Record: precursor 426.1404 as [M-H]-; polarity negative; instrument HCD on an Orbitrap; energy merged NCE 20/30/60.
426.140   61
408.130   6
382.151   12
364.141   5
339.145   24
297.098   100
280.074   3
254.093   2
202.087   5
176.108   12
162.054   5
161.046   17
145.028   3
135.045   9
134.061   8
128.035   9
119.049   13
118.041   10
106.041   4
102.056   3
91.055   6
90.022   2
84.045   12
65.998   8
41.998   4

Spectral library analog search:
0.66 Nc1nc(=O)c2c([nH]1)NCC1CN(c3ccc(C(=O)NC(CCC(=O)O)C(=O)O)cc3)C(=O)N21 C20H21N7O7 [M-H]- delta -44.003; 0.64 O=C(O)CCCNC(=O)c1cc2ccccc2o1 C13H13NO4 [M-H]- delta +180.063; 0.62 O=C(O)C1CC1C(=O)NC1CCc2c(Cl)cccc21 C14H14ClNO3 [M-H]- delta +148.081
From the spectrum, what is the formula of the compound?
C20H21N5O6
Can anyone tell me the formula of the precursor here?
C20H20N5O6-
Major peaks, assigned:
382.151 C19H20N5O4-; 339.145 C18H19N4O3-; 176.108 C11H14NO-; 161.046 C7H5N4O-; 128.035 C5H6NO3-; 119.049 C6H5N3-; 118.041 C6H4N3-; 84.045 C4H6NO-
Report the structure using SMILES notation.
NC1=NC(=O)C2C(CCc3ccc(C(=O)NC(CCC(=O)O)C(=O)O)cc3)=CN=C2N1
Substance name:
Pemetrexed (disodium hemipenta
